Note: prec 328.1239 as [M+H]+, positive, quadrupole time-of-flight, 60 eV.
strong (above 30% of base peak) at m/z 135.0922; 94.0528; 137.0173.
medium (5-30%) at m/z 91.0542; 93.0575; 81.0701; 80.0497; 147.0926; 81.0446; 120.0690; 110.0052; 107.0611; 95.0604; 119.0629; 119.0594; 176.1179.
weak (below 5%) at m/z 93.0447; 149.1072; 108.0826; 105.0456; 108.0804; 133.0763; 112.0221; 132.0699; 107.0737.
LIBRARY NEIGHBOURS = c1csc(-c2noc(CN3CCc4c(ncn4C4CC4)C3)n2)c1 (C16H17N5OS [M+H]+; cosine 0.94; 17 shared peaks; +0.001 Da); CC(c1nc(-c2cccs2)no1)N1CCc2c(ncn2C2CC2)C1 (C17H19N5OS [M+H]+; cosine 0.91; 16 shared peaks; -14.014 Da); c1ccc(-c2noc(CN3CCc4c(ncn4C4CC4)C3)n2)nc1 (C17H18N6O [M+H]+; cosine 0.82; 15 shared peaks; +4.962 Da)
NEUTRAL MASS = 327.1154
CANDIDATE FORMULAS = C16H17N5OS (+3.8 ppm), C12H22FNO6S (+4.4 ppm), C13H21N5OS2 (-6.5 ppm); 50 CHNOPSFCl formulas within 10 ppm
FORMULA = C16H17N5OS
PRECURSOR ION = C16H18N5OS+
NAME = 5-({1-cyclopropyl-1H,4H,5H,6H,7H-imidazo[4,5-c]pyridin-5-yl}methyl)-3-(thiophen-3-yl)-1,2,4-oxadiazole
SMILES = c1cc(-c2noc(CN3CCc4c(ncn4C4CC4)C3)n2)cs1
